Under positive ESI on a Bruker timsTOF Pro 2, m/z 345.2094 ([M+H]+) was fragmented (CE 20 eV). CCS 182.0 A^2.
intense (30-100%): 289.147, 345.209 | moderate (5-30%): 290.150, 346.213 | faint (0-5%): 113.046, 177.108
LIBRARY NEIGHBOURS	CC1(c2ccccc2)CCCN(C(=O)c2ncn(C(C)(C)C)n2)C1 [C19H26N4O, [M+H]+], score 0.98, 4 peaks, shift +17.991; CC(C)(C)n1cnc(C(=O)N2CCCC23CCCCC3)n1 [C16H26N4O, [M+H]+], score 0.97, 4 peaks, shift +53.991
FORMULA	C19H25FN4O
FRAGMENTS	289.147 C15H18FN4O+
NEUTRAL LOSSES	C4H8 (butene) to 289.147
SMILES	CC1(Cc2ccc(F)cc2)CCCN1C(=O)c1ncn(C(C)(C)C)n1
